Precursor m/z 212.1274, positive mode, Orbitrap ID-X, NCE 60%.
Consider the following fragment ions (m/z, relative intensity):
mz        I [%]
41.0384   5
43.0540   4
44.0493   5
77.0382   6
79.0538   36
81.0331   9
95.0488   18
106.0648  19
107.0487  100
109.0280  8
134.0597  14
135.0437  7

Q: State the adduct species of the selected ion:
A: [M+H]+
Q: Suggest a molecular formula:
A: C11H17NO3
Q: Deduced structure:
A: CC(C)NCC(O)c1ccc(O)c(O)c1
Q: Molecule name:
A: Isoproterenol
